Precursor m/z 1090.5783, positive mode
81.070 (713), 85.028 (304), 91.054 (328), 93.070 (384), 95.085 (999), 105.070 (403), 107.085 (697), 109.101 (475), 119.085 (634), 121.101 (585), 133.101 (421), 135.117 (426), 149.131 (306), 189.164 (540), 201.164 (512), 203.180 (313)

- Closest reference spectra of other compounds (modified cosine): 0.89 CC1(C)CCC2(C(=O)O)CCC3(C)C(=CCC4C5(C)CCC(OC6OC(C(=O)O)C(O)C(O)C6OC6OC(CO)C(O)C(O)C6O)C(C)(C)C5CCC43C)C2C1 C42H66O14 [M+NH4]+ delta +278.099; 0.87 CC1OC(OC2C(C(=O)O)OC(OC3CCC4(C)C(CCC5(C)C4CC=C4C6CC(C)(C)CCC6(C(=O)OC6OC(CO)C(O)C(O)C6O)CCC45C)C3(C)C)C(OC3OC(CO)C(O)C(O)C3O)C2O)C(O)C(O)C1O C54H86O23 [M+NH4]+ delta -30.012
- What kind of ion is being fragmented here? [M+NH4]+
- Formula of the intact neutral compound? C53H84O22
- MS2 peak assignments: 85.028 C4H5O2+, 81.070 C6H9+
- Functional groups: carboxylic acid, ester, alcohol, glycoside
- Structure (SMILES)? OC1C(OC2C(OC3CCC4(C)C(CCC5(C)C4CC=C4C6CC(C)(C)CCC6(C(=O)OC6OC(CO)C(O)C(O)C6O)CCC45C)C3(C)C)OC(C(=O)O)C(O)C2O)OCC(O)C1OC1OC(C)C(O)C(O)C1O
- Which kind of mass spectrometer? Orbitrap ID-X
- Which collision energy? NCE 60
